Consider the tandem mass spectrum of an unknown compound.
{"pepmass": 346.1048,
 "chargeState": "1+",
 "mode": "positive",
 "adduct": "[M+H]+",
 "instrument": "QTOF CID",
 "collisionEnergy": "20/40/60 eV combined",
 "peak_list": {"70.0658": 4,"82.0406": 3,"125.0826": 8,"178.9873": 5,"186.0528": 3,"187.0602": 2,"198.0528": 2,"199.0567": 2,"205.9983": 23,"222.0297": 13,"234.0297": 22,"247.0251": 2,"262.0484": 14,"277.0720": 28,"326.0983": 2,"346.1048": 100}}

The [M+H]+ assignment implies a neutral mass of 346.1048 - 1.0073 = 345.0975 Da.
Mass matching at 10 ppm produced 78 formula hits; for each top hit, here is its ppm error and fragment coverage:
C14H20NO7P -0.6 ppm, 82%
C10H16F4N5O2P -0.7 ppm, 90%
C9H21ClN5O5P +1.9 ppm, 92%
C14H15ClF3N5 +2.1 ppm, 93%
C10H17F2N3O8 -2.5 ppm, 85%
m/z 326.0983 -> C14H15ClF2N5+ (from C14H15ClF3N5); no match within C9H21ClN5O5P.
Formula C14H15ClF3N5 matches the most product ion signal (+2.1 ppm, 8 rings plus double bonds).
Formulas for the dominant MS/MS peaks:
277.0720 C12H13ClF3N2+, loss of C2H3N3
262.0484 C11H10ClF3N2+, loss of C3H6N3
234.0297 C10H8ClF3N+, loss of C4H8N4
222.0297 C9H8ClF3N+, loss of C5H8N4
205.9983 C8H4ClF3N+, loss of C6H12N4
Fragmentation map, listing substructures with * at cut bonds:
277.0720 *CN1CCN(c2ccc(C(F)(F)F)cc2Cl)CC1
262.0484 *N1CCN(c2ccc(C(F)(F)F)cc2Cl)CC1
Result: 1-[2-chloro-4-(trifluoromethyl)phenyl]-4-[(1H-1,2,4-triazol-3-yl)methyl]piperazine | C14H15ClF3N5 | FC(F)(F)c1ccc(N2CCN(Cc3nc[nH]n3)CC2)c(Cl)c1
